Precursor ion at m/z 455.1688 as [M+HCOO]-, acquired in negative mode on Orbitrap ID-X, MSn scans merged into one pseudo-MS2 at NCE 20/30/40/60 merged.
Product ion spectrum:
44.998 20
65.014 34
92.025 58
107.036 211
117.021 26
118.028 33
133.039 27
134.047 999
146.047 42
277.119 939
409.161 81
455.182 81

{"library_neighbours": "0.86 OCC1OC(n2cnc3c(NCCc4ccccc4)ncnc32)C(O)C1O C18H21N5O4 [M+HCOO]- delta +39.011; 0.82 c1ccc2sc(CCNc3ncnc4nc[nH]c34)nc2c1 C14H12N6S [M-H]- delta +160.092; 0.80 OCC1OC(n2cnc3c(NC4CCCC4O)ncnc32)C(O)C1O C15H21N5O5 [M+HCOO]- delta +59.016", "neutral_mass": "410.1703", "candidate_formulas": "C20H27F5OS (+0.8 ppm), C20H22N6O4 (+0.8 ppm), C15H31ClF3N2O3P (-1.7 ppm); 69 CHNOPSFCl formulas within 5 ppm", "formula": "C20H22N6O4", "precursor_ion": "C21H23N6O6-", "diagnostic_ions": "134.047 = deprotonated adenine", "name": "A2AR-agonist-1", "smiles": "OCC1OC(n2cnc3c(NCCc4c[nH]c5ccccc45)ncnc32)C(O)C1O"}
